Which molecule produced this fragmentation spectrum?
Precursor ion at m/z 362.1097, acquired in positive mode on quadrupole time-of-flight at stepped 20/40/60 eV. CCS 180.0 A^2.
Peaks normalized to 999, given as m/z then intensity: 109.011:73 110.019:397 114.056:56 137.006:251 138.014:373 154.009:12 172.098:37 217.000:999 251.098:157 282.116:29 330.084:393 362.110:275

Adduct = [M+H]+
Formula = C15H23NO5S2
Smiles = COCCC1COCCN1C(=O)c1cc(CS(C)(=O)=O)c(C)s1
